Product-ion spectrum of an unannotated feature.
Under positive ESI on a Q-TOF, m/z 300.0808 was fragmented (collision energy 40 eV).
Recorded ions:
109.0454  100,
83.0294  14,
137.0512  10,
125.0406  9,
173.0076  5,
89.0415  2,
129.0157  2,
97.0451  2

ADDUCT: [M+H]+
NEUTRAL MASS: 299.0740
PRECURSOR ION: C12H15FN3O3S+
FRAGMENTS: 173.0076 C7H6FO2S+, 109.0454 C7H6F+
DIAGNOSTIC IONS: 109.0454 = fluorobenzyl
FORMULA: C12H14FN3O3S
RDBE: 7
GROUPS: aniline nitrogen, sulfonamide, benzene ring, aryl fluoride
SMILES: Cc1cccc(F)c1S(=O)(=O)Nc1nnc(C(C)C)o1
